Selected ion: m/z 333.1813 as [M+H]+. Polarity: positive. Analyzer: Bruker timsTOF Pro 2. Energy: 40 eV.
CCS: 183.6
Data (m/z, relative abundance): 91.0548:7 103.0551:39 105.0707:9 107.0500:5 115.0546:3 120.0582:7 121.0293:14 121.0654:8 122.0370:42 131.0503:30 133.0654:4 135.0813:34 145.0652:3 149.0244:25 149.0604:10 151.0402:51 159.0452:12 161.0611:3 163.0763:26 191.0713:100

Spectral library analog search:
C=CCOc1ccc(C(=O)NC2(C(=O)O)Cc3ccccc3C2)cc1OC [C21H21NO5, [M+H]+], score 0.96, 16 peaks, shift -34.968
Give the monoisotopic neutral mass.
332.1736
Formula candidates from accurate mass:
C18H24N2O4 (+1.3 ppm), C13H27F3N2O2S (-1.5 ppm), C16H26F2N2OS (+1.9 ppm), C16H21FN6O (-6.2 ppm); 36 CHNOPSFCl formulas within 10 ppm
What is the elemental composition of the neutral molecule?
C18H24N2O4
Key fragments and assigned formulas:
191.0713 C11H11O3+; 151.0402 C8H7O3+; 135.0813 C9H11O+; 122.0370 C7H6O2+; 103.0551 C8H7+
What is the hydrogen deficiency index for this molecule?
8
What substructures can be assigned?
amide; methoxy; benzene ring; pyrrolidine
Give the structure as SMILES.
C=CCOc1ccc(C(=O)N2CCC(C(=O)N(C)C)C2)cc1OC
Name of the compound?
1-[3-methoxy-4-(prop-2-en-1-yloxy)benzoyl]-N,N-dimethylpyrrolidine-3-carboxamide
